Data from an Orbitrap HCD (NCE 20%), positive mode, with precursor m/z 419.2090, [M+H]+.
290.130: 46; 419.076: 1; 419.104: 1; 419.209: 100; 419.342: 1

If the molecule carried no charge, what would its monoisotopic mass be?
418.2016
Formulas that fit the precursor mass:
C21H27FN4O4 (+0.2 ppm), C14H33ClFN6O3P (-1.7 ppm), C21H30ClF3N2O (+4.4 ppm); 62 CHNOPSFCl formulas within 5 ppm
Formula:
C21H27FN4O4
Main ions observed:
290.130 C15H17FN3O2+
m/z 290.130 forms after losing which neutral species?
C6H11NO2
Which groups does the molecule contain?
amide; imide; tertiary amine; urea; benzene ring; piperidine; aryl fluoride
Candidate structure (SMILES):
C(c1ccc(F)cc1)N1C(=O)NC2(CCN(CC(=O)NCC3CCCO3)CC2)C1=O
